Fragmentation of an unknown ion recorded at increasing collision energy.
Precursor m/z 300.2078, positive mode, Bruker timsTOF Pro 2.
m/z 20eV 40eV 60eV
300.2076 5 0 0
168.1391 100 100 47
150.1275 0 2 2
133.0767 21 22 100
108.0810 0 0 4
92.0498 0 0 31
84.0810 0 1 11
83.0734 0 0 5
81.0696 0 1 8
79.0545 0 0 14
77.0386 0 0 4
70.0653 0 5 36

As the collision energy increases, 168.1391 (C10H18NO+) gives way to 133.0767 (C8H9N2+) as the dominant ion.
- So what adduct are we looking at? [M+H]+
- Give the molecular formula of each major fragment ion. 168.1391 C10H18NO+; 133.0767 C8H9N2+; 92.0498 C6H6N+; 84.0810 C5H10N+; 79.0545 C6H7+; 70.0653 C4H8N+
- What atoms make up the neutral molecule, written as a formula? C18H25N3O
- Candidate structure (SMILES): OC(CCC=C)CN1CCCC1c1nc2ccccc2n1C
